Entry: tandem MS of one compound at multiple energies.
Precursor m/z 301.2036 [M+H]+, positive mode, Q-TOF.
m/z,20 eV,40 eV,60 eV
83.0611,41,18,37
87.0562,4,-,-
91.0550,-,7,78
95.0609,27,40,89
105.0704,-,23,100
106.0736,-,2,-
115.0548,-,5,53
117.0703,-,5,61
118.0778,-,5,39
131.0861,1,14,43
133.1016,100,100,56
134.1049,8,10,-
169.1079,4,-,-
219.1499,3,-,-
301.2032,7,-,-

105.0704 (C8H9+) becomes the base peak at high energy, while 133.1016 (C10H13+) holds that role at low energy.
Label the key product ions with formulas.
133.1016 C10H13+, 131.0861 C10H11+, 118.0778 C9H10+, 117.0703 C9H9+, 115.0548 C9H7+, 105.0704 C8H9+, 95.0609 C5H7N2+, 91.0550 C7H7+
Candidate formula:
C17H24N4O
Structure, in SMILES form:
c1(C)cc(C)cc(C(C)NC(=O)N(C)Cc2cnn(C)c2)c1
